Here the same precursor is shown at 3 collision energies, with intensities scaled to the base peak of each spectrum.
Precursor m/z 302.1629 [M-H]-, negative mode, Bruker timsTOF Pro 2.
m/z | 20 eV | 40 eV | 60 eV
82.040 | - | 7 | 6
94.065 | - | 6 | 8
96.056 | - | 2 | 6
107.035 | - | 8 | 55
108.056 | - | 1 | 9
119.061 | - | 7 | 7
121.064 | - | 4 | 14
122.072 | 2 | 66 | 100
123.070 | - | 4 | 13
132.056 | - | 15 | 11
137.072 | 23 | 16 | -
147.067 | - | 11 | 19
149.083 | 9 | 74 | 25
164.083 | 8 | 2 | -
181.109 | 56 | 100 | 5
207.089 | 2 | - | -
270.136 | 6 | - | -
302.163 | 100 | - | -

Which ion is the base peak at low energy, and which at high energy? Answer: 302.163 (C15H20N5O2-) and 122.072 (C6H8N3-), respectively.
{"fragments": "181.109 C8H13N4O-; 149.083 C7H9N4-; 147.067 C7H7N4-; 137.072 C7H9N2O-; 132.056 C7H6N3-; 122.072 C6H8N3-; 107.035 C4H3N4-", "formula": "C15H21N5O2", "name": "5-[(2S,4R)-1-(3,5-dimethyl-1H-pyrrole-2-carbonyl)-4-methoxypyrrolidin-2-yl]-3-methyl-1H-1,2,4-triazole", "smiles": "c1(C)n[nH]c(C2CC(OC)CN2C(=O)c2[nH]c(C)cc2C)n1"}
